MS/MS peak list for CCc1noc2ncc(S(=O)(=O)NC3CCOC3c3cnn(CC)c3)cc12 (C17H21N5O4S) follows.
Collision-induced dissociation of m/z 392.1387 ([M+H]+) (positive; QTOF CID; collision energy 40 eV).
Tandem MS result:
Big peaks (above 30% of base peak) | 84.0444 [C4H6NO+],97.0764 [C5H9N2+],150.1030 [C8H12N3+],181.1216
Mid-size peaks (5-30%) | 86.0601 [C4H8NO+],109.0761 [C6H9N2+],110.0841 [C6H10N2+],119.0241 [C6H3N2O+],123.0556 [C6H7N2O+],125.0714 [C6H9N2O+],137.0713 [C7H9N2O+],147.0556 [C8H7N2O+],175.0622,178.0975 [C9H12N3O+],182.9860 [C6H3N2O3S+],211.0172 [C8H7N2O3S+]
